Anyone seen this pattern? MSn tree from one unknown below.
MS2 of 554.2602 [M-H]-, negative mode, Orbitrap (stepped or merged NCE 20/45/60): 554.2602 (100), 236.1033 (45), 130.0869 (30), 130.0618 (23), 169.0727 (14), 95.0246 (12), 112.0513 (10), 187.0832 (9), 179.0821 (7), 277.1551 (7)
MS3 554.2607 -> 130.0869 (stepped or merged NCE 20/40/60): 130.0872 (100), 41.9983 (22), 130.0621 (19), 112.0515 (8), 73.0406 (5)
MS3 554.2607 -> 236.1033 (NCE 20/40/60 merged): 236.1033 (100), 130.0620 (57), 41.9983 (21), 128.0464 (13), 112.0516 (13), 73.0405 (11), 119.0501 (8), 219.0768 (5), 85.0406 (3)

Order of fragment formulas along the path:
C28H36N5O7- -(C22H24N4O5)-> C6H12NO2-
C28H36N5O7- -(C17H22N2O4)-> C11H14N3O3-
formula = C28H37N5O7
np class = Amino acids and Peptides; Small peptides; Tripeptides
smiles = CC(C)CC(NC(=O)C(Cc1ccccc1)NC(=O)CNC(=O)CNC(=O)C(N)Cc1ccc(O)cc1)C(=O)O
name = Leu-enkephalin
reported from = Mytilus edulis
